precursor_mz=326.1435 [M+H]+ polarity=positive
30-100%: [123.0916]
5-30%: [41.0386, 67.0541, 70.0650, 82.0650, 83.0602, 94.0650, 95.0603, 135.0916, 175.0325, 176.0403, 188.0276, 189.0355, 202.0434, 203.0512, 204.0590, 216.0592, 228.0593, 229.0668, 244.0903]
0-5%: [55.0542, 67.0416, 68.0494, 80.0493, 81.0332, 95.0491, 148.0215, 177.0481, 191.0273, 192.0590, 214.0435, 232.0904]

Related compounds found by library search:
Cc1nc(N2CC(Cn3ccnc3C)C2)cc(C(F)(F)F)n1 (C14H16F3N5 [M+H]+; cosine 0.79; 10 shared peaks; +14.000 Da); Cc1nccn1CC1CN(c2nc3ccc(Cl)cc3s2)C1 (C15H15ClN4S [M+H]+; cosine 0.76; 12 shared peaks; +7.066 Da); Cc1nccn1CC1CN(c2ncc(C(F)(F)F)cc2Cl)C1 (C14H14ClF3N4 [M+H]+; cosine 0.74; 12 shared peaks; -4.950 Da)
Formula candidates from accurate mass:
C17H19N5S (+0.3 ppm), C9H20F5N5S (+0.8 ppm), C16H21ClFN3O (+1.6 ppm), C8H19F4N5O4 (-3.4 ppm), C14H17F2N5O2 (+3.7 ppm); 17 CHNOPSFCl formulas within 5 ppm
Write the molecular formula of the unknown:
C17H19N5S
Which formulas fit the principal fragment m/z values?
244.0903 C13H14N3S+; 204.0590 C10H10N3S+; 202.0434 C10H8N3S+; 175.0325 C9H7N2S+; 135.0916 C8H11N2+; 123.0916 C7H11N2+; 95.0603 C5H7N2+; 94.0650 C6H8N+
Which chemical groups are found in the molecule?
thiophene, imidazole, pyrimidine
SMILES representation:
Cc1nccn1CC1CN(c2ncnc3sc4c(c23)CCC4)C1
Instrument:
Orbitrap ID-X
Collision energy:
NCE 60
